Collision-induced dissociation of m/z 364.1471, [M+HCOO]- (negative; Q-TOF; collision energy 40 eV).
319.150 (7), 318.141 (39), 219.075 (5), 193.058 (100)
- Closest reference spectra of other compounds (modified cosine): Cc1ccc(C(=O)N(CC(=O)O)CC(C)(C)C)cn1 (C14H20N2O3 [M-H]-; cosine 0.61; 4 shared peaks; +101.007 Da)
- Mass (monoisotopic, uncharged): 319.1496
- Formula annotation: C17H19F2N3O
- Neutral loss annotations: CH2O2 (formic acid from the adduct) to 318.141
- Unsaturation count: 9
- Top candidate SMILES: CC(=O)NC1CCCN(c2cc(C)nc3c(F)c(F)ccc23)C1
